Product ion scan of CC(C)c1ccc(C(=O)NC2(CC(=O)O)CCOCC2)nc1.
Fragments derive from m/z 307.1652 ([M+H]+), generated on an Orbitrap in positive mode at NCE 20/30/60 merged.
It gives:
67.0539	3	C5H7+
69.0696	3	C5H9+
71.0489	15	C4H7O+
79.0540	7	C6H7+
83.0489	5	C5H7O+
91.0539	4	C7H7+
93.0696	14	C7H9+
95.0489	4	C6H7O+
97.0647	2	C6H9O+
103.0539	2	C8H7+
113.0596	8	C6H9O2+
120.0807	4	C8H10N+
125.0596	13	C7H9O2+
138.0912	84
147.0916	5	C9H11N2+
165.1023	100	C9H13N2O+
166.0862	47
247.1443	6	C14H19N2O2+
289.1550	5	C16H21N2O3+
307.1653	18	C16H23N2O4+
